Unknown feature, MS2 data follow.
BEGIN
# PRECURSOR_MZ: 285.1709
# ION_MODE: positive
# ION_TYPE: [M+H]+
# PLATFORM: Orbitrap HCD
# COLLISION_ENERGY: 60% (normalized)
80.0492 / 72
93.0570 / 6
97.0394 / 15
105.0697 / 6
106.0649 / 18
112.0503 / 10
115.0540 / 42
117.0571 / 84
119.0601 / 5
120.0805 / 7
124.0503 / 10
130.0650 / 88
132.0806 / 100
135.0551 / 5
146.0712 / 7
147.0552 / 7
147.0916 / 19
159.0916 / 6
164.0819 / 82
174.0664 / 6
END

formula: C16H20N4O
smiles: CC(C)Oc1nccnc1N1CCCC1c1cccnc1
